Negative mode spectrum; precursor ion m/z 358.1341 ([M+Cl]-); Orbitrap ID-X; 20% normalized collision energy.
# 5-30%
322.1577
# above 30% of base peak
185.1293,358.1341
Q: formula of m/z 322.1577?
C16H21FN3O3-
Provide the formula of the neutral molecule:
C16H22FN3O3
Functional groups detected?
urea; carbamate; benzene ring; aryl fluoride
Library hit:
3-(3-Ethylureido)cyclohexyl (4-fluorophenyl)carbamate
Structural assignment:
CCNC(=O)NC1CCCC(OC(=O)Nc2ccc(F)cc2)C1
